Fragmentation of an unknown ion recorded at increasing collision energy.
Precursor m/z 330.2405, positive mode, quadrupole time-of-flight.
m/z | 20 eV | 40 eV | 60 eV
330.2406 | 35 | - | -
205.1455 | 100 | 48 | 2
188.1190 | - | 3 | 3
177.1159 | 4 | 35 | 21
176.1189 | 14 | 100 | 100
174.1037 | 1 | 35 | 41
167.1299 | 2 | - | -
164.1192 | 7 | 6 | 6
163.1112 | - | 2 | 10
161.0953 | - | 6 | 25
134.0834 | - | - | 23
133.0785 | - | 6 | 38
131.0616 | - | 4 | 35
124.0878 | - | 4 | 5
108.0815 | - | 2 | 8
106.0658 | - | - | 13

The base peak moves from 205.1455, C11H17N4+, at the lowest energy to 176.1189, C10H14N3+, at the highest.
1. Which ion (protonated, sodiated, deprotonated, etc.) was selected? [M+H]+
2. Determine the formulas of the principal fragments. 205.1455 C11H17N4+; 177.1159 C9H13N4+; 176.1189 C10H14N3+; 174.1037 C10H12N3+; 161.0953 C9H11N3+; 134.0834 C8H10N2+; 133.0785 C8H9N2+; 131.0616 C8H7N2+
3. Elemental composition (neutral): C17H27N7
4. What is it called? N,N-dimethyl-6-(1-{[1-(2-methylpropyl)-1H-1,2,4-triazol-5-yl]methyl}pyrrolidin-2-yl)pyridazin-3-amine
5. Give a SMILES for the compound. CC(C)Cn1ncnc1CN1CCCC1c1ccc(N(C)C)nn1
